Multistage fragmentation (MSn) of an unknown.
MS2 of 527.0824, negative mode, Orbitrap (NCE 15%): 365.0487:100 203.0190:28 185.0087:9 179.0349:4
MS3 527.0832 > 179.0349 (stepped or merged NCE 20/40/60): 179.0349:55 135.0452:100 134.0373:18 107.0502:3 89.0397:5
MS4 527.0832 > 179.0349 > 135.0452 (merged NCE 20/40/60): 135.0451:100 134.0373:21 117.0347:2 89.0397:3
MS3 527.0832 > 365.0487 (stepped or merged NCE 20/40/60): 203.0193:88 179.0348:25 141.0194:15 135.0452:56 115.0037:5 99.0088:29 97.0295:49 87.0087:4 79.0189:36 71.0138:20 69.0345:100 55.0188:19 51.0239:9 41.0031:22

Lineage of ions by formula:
C25H19O13- -(C16H12O9)-> C9H7O4- -(CO2)-> C8H7O2-
C25H19O13- -(C9H6O3)-> C16H13O10-
1. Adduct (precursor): [M-H]-
2. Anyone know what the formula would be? C25H20O13
3. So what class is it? Carboxylic acids and derivatives / Tetracarboxylic acids and derivatives
4. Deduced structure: O=C(C=Cc1ccc(O)c(O)c1)OC1C=C(C(=O)O)OC(C(=O)O)C1OC(=O)C=Cc1ccc(O)c(O)c1
5. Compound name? (2S,3R,4R)-3,4-bis[[(E)-3-(3,4-dihydroxyphenyl)prop-2-enoyl]oxy]-3,4-dihydro-2H-pyran-2,6-dicarboxylic acid
